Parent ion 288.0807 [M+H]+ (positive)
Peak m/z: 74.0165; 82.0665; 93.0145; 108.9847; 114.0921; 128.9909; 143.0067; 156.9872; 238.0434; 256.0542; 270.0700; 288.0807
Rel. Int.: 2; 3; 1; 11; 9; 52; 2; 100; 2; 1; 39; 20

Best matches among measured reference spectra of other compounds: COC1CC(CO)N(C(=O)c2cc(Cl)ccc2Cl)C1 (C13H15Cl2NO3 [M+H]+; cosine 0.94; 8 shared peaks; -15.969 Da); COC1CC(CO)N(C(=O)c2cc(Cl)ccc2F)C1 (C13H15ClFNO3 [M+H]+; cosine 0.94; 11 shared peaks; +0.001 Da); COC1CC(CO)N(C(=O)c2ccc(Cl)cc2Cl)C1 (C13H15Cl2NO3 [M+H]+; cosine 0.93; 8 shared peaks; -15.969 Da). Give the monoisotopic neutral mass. 287.0724. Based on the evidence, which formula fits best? C13H15ClFNO3. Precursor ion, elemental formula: C13H16ClFNO3+. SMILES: O=C(c1ccc(Cl)c(F)c1)N1CC(OC)CC1CO. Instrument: Bruker timsTOF Pro 2. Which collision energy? 20/40/60 eV combined. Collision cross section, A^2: 162.3.
